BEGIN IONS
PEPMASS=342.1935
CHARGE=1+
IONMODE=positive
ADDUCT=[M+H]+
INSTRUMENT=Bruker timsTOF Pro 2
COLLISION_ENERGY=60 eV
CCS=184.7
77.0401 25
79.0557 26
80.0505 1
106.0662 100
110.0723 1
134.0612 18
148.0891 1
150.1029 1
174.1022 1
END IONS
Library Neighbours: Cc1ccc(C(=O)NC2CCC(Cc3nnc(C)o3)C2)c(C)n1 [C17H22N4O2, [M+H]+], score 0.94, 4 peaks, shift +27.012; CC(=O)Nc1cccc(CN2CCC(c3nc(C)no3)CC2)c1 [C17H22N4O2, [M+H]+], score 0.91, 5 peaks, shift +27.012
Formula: C18H23N5O2
Fragments: 134.0612 C8H8NO+, 106.0662 C7H8N+, 77.0401 C6H5+
Rdbe: 10
Smiles: Cc1ccc(C(=O)NCC2CCC(c3nc(C4CC4)n[nH]3)O2)c(C)n1
